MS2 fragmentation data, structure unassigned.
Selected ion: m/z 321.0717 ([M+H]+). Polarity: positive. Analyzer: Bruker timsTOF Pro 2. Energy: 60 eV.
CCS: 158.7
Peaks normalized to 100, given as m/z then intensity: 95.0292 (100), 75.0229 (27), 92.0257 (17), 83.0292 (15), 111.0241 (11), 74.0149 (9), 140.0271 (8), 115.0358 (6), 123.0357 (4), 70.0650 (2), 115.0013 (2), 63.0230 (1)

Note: [M+H]+ assumed; M = 321.0717 - 1.0073 = 320.0644 Da.
94 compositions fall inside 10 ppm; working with C12H14F2N2O4S (+0.6 ppm; RDBE 6).
Main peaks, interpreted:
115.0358 C6H5F2+, loss of C6H10N2O4S
95.0292 C6H4F+, loss of C6H11FN2O4S
92.0257 C6H4O+, loss of C6H11F2N2O3S
75.0229 C6H3+, loss of C6H12F2N2O4S
74.0149 C6H2+, loss of C6H13F2N2O4S
Bond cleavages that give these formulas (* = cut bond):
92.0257 *Oc1ccccc1*
75.0229 *c1ccccc1*
74.0149 *c1ccccc1*
These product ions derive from NC(=O)C1CCCN1S(=O)(=O)c1ccccc1OC(F)F, molecular formula C12H14F2N2O4S.
